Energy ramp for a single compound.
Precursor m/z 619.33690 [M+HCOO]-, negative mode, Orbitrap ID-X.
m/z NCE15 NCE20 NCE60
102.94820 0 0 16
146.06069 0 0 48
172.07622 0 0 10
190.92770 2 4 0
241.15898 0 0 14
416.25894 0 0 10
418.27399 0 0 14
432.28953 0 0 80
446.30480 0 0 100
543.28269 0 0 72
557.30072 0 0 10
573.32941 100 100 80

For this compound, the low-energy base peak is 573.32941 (C33H44F3N2O3-) and the high-energy base peak is 446.30480 (C28H39F3N-).
{"fragments": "573.32941 C33H44F3N2O3-, 446.30480 C28H39F3N-, 432.28953 C27H37F3N-, 418.27399 C28H36NO2-, 416.25894 C28H34NO2-, 241.15898 C17H21O-, 172.07622 C11H10NO-, 146.06069 C9H8NO-", "formula": "C33H45F3N2O3", "name": "CDDO-dhTFEA", "smiles": "CC1(C)CCC2(C(=O)NCC(F)(F)F)CCC3(C)C(C(=O)CC4C5(C)C=C(C#N)C(=O)C(C)(C)C5CCC43C)C2C1"}
